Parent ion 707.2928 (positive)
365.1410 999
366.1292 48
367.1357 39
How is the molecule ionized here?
[2M+Na]+
Determine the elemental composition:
C18H22N4OS
Assigned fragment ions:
365.1410 C18H22N4NaOS+
Functional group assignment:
amide; benzene ring; piperidine
Can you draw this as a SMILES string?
Cc1nsc(NC2CCCN(C(=O)C3(c4ccccc4)CC3)C2)n1
Instrument:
Bruker timsTOF Pro 2
Which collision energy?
40 eV
CCS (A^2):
252.6
